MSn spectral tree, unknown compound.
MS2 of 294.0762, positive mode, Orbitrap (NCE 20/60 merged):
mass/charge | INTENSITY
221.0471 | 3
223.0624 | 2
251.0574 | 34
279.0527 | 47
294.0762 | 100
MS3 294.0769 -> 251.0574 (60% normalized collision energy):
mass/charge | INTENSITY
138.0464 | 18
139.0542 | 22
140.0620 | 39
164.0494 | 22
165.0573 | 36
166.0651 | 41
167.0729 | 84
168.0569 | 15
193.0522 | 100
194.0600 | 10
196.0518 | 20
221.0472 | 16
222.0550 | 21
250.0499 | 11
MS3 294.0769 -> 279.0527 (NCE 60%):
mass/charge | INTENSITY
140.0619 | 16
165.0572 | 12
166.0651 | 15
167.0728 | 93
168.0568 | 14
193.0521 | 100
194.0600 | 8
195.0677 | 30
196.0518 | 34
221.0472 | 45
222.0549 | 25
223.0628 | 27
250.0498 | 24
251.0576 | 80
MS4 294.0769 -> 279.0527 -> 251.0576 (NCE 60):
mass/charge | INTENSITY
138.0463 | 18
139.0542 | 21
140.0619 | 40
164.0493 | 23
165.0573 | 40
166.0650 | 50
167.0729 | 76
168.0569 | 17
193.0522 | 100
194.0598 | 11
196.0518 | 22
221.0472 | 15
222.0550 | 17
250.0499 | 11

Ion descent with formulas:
C17H12NO4+ -(C2H3O)-> C15H9NO3+
C17H12NO4+ -(CH3)-> C16H9NO4+ -(CO)-> C15H9NO3+
What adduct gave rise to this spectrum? [M+H]+. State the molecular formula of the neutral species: C17H11NO4. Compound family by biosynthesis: Alkaloids; Tyrosine alkaloids. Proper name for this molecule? Aristololactam. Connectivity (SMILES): COc1cccc2c1cc1c3c(cc4c(c32)OCO4)C(=O)N1. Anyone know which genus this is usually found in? Aristolochia.
